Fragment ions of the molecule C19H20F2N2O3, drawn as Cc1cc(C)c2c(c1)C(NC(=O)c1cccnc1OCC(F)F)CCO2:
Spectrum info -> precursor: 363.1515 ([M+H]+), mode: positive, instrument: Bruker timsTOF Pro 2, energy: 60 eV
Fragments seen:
strong (>30%): 133.1014 [C10H13+] 105.0701 [C8H9+] 146.0726 [C10H10O+] 161.0963 [C11H13O+]
medium (5-30%): 91.0543 [C7H7+] 131.0858 [C10H11+] 118.0776 [C9H10+] 117.0701 [C9H9+] 115.0543 [C9H7+] 128.0619 [C10H8+] 143.0857 [C11H11+] 119.0853 [C9H11+] 131.0494 [C9H7O+] 145.0649 [C10H9O+] 186.0366 [C8H6F2NO2+] 79.0543 [C6H7+] 77.0388 [C6H5+] 93.0700 [C7H9+] 103.0546 [C8H7+]
weak (<5%): 96.0243
Ion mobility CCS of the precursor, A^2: 181.2
